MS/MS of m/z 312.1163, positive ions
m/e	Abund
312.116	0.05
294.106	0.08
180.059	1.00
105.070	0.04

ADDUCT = [M+H]+
CANDIDATE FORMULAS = C17H17N3OS (-0.7 ppm), C9H19ClFN7S (-1.6 ppm), C12H20F2NO4P (-2.5 ppm), C11H20Cl2FN5 (+3.4 ppm), C10H14FN9S (+4.3 ppm); 19 CHNOPSFCl formulas within 5 ppm
FORMULA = C17H17N3OS
FRAGMENTS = 294.106 C17H16N3S+; 180.059 C8H10N3S+; 105.070 C8H9+
SMILES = Cc1sc(-c2ccn[nH]2)cc1NC(=O)CCc1ccccc1
NAME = N-[2-METHYL-5-(1H-PYRAZOL-5-YL)THIOPHEN-3-YL]-3-PHENYLPROPANAMIDE
INSTRUMENT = Orbitrap ID-X
COLLISION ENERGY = 20% (normalized)
